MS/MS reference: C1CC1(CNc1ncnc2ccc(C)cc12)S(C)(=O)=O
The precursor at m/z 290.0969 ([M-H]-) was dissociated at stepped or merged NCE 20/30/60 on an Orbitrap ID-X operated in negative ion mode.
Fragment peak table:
290.0970; 100% = C14H16N3O2S-
210.1033; 4% = C13H12N3-
119.0167; 31% = C4H7O2S-
78.9854; 79% = CH3O2S-
63.9619; 41% = O2S-
